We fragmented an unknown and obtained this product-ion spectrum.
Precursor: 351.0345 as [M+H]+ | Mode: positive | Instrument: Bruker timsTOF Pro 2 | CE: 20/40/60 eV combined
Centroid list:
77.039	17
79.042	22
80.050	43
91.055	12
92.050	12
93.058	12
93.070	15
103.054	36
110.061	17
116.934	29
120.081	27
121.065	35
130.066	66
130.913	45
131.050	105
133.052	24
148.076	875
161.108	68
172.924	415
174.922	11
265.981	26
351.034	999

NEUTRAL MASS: 350.0266
PRECURSOR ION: C15H16BrN2O3+
FRAGMENTS: 172.924 C5H2BrO2+, 148.076 C9H10NO+, 131.050 C9H7O+
FORMULA: C15H15BrN2O3
RDBE: 9
SMILES: CN(C(=O)c1ccoc1Br)C1CCOC1c1cccnc1
NAME: 2-bromo-N-methyl-N-[(2R,3S)-2-(pyridin-3-yl)oxolan-3-yl]furan-3-carboxamide
